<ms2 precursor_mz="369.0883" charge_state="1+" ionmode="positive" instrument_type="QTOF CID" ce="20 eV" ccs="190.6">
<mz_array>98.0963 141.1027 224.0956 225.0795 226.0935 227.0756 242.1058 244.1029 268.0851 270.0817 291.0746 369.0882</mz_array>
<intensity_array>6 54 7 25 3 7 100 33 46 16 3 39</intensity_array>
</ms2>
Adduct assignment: [M+H]+. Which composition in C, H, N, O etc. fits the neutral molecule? C16H18Cl2N4O2. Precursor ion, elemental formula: C16H19Cl2N4O2+. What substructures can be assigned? amide; pyrrolidine; aryl chloride. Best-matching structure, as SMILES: Clc1c[nH]c(C(=O)NCCC2CCCN2C(=O)c2cc(Cl)c[nH]2)c1.
